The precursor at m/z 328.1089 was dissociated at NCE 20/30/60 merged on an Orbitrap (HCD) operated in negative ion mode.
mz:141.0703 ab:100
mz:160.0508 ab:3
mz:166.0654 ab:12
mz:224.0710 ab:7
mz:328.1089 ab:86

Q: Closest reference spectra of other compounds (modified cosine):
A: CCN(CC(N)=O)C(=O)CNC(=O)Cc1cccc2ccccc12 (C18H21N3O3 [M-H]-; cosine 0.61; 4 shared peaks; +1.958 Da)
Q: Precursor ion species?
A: [M-H]-
Q: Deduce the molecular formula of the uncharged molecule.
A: C20H15N3O2
Q: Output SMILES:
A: O=C(Cc1cccc2ccccc12)Nc1cc(-c2ccccn2)no1
Q: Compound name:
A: 2-(NAPHTHALEN-1-YL)-N-[3-(PYRIDIN-2-YL)-1,2-OXAZOL-5-YL]ACETAMIDE
